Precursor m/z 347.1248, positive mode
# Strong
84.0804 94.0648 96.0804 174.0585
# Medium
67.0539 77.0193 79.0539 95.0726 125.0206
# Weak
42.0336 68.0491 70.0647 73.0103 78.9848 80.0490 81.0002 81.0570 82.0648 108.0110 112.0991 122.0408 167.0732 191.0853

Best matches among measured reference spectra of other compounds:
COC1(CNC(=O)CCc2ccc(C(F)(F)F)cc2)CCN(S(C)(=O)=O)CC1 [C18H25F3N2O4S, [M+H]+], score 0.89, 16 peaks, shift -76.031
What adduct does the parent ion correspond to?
[M+H]+
Formulas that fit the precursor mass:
C12H21F3N2O4S (+0.3 ppm), C17H24ClFO2S (+1.6 ppm), C13H17F3N6S (-3.5 ppm), C14H23Cl2F3N2 (-4.4 ppm), C20H23ClOS (+4.9 ppm); 44 CHNOPSFCl formulas within 5 ppm
What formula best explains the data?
C12H21F3N2O4S
Structure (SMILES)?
COC1(CNC(=O)CCC(F)(F)F)CCN(S(C)(=O)=O)CC1
Instrument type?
Orbitrap ID-X
CE:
NCE 60
